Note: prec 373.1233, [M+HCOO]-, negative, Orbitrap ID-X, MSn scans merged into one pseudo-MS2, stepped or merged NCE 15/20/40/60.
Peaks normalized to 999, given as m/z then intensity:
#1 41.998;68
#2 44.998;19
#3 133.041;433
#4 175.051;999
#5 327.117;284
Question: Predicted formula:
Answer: C18H20N2O2S
Question: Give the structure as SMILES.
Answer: CC(=O)Nc1cccc(NC(=O)C2(c3cccs3)CCCC2)c1
